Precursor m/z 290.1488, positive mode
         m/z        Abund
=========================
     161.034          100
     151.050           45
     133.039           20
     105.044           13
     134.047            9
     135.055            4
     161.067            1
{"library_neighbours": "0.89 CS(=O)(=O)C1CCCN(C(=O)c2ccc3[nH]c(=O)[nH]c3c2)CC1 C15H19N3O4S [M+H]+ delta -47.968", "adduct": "[M+H]+", "neutral_mass": "289.1426", "formula": "C15H19N3O3", "fragments": "161.034 C8H5N2O2+; 135.055 C7H7N2O+; 134.047 C7H6N2O+; 133.039 C7H5N2O+; 105.044 C6H5N2+", "smiles": "C1COC(CNC(=O)c2ccc3nc(OCC)[nH]c3c2)C1", "name": "2-ethoxy-N-[(oxolan-2-yl)methyl]-1H-1,3-benzodiazole-5-carboxamide", "instrument": "Orbitrap ID-X", "collision_energy": "NCE 60"}
